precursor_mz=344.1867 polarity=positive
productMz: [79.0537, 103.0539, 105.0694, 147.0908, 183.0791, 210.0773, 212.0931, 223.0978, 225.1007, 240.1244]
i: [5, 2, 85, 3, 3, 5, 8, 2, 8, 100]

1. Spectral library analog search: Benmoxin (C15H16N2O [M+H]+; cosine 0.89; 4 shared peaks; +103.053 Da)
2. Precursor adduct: [M+H]+
3. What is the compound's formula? C21H21N5
4. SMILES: CCc1ccc(Nc2ncnc3c2cnn3Cc2ccc(C)cc2)cc1
5. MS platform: Orbitrap ID-X
6. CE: NCE 60
